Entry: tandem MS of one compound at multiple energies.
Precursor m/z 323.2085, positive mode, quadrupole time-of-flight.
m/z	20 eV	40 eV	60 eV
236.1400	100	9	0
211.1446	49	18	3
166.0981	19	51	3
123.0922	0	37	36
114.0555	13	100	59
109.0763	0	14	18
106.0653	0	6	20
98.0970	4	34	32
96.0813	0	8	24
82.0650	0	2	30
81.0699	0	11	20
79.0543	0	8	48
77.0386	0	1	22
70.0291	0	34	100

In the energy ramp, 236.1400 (C12H18N3O2+) starts as the base peak and 70.0291 (C3H4NO+) ends as it.
ADDUCT: [M+H]+
FRAGMENTS: 236.1400 C12H18N3O2+, 211.1446 C11H19N2O2+, 166.0981 C8H12N3O+, 123.0922 C7H11N2+, 114.0555 C5H8NO2+, 109.0763 C6H9N2+, 106.0653 C7H8N+, 98.0970 C6H12N+
FORMULA: C16H26N4O3
SMILES: CC(C)c1nc(C2CCCCCN2C(=O)N2CCOCC2)no1
